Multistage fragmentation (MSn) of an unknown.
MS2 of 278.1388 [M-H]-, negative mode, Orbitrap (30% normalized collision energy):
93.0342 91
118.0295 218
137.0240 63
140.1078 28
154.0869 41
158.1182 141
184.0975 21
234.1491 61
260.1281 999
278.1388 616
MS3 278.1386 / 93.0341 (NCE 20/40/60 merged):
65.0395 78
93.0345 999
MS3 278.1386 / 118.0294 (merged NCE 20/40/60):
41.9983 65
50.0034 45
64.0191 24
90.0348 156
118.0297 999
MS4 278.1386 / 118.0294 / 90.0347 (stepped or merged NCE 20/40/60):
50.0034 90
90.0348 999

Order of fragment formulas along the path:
C15H20NO4-, minus C9H15NO3 gives C6H5O-
C15H20NO4-, minus C8H16O3 gives C7H4NO-, minus CO gives C6H4N-
{"formula": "C15H21NO4", "class": "Benzene and substituted derivatives / Benzoic acids and derivatives", "smiles": "O=C(O)CCCCCCCNC(=O)c1ccccc1O", "name": "Salcaprozic acid"}
